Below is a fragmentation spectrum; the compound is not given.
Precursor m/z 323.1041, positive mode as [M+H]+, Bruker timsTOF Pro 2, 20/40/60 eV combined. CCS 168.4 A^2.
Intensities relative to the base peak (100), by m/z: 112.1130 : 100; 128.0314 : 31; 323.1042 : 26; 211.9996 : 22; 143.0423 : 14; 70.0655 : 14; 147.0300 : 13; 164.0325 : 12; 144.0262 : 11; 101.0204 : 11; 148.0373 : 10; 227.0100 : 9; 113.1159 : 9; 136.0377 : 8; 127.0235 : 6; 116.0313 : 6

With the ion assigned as [M+H]+, the free molecule has mass 323.1041 - 1.0073 = 322.0968.
Mass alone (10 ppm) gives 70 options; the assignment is C13H17F3N2O2S, error +1.7 ppm, RDBE 5.
What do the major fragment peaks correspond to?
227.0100 C6H6F3N2O2S+, loss of C7H12
211.9996 C6H5F3NO2S+, loss of C7H13N
148.0373 C6H5F3N+, loss of C7H13NO2S
112.1130 C7H14N+, loss of C6H4F3NO2S
70.0655 C4H8N+, loss of C9H10F3NO2S
Fragmentation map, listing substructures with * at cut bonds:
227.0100 *N(*)S(=O)(=O)c1ccc(C(F)(F)F)nc1
211.9996 *S(=O)(=O)c1ccc(C(F)(F)F)nc1
148.0373 *c1ccc(C(F)(F)F)nc1
112.1130 *N(C(C)C)C1CCC1
Assigned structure CC(C)N(C1CCC1)S(=O)(=O)c1ccc(C(F)(F)F)nc1; molecular formula C13H17F3N2O2S.
